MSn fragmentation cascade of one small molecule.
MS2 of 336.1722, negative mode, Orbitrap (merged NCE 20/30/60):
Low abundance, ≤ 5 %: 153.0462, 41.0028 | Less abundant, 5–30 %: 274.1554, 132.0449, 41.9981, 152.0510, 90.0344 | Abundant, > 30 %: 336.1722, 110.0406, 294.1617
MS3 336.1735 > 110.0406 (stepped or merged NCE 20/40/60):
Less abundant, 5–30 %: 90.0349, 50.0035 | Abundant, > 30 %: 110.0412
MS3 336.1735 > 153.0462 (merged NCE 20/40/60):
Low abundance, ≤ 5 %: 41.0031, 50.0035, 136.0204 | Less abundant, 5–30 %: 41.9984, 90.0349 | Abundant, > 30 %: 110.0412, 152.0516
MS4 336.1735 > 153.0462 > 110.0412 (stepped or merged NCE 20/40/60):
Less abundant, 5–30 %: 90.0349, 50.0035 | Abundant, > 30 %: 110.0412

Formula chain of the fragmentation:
C17H23FN3O3- -(C11H18N2O3)-> C6H5FN-
C17H23FN3O3- -(C7H18FNO3)-> C10H5N2-
- What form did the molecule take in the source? [M-H]-
- What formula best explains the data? C17H24FN3O3
- Name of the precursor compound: N-{4-fluoro-3-[4-(1-hydroxybutan-2-yl)piperazine-1-carbonyl]phenyl}acetamide
- Elucidated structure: CCC(CO)N1CCN(C(=O)c2cc(NC(C)=O)ccc2F)CC1
